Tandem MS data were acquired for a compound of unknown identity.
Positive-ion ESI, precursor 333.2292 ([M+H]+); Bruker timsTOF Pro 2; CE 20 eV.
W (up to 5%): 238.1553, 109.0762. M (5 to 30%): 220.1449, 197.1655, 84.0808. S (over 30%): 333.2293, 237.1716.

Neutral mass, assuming [M+H]+: 333.2292 - 1.0073 = 332.2219 Da.
14 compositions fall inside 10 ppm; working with C18H28N4O2 (+2.1 ppm; RDBE 7).
Peak-by-peak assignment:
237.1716 C12H21N4O+, loss of C6H8O
220.1449 C12H18N3O+, loss of C6H11NO
197.1655 C11H21N2O+, loss of C7H8N2O
84.0808 C5H10N+, loss of C13H19N3O2; tetrahydropyridinium (piperidine type)
These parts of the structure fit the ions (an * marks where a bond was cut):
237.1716 *NC1CCCN(C(=O)Cc2c(C)n[nH]c2C)C1
220.1449 *C1CCCN(C(=O)Cc2c(C)n[nH]c2C)C1
197.1655 *N1CCCC(NC(=O)C2CCCC2)C1
84.0808 *C1CCCN(*)C1
Our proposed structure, Cc1n[nH]c(C)c1CC(=O)N1CCCC(NC(=O)C2CCCC2)C1, matches the formula C18H28N4O2.
